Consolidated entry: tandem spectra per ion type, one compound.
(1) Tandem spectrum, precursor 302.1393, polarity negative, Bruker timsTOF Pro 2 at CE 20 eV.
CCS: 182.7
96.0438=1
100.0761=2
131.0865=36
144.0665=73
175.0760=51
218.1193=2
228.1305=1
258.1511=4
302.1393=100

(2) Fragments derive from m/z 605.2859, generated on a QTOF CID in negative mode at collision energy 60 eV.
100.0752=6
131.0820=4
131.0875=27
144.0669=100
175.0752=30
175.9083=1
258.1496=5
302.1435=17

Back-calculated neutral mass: 303.1466 from 302.1393 as [M-H]-, 303.1466 from 605.2859 as [2M-H]-.
Molecular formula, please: C17H21NO4
Major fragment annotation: from the [2M-H]- precursor, 258.1496 C16H20NO2-; 175.0752 C11H11O2-; 144.0669 C6H10NO3-; 131.0875 C10H11-; 100.0752 C5H10NO-
Annotation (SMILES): C1(CC(=O)O)CN(C(=O)C2CCCc3ccccc32)CCO1
Annotated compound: 2-[4-(1,2,3,4-tetrahydronaphthalene-1-carbonyl)morpholin-2-yl]acetic acid
